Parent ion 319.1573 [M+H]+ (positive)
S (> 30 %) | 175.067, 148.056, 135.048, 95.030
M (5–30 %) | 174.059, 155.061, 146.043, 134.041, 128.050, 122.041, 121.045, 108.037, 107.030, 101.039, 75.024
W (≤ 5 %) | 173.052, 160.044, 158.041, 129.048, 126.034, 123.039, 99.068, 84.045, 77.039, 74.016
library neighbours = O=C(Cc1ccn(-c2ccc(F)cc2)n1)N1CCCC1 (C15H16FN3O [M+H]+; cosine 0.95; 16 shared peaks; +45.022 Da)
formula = C16H19FN4O2
rdbe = 9
smiles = CC1OCCN(Cc2ccn(-c3ccc(F)cc3)n2)C1C(N)=O
name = (2R,3S)-4-{[1-(4-fluorophenyl)-1H-pyrazol-3-yl]methyl}-2-methylmorpholine-3-carboxamide
instrument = Bruker timsTOF Pro 2
collision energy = 60 eV
ccs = 173.1
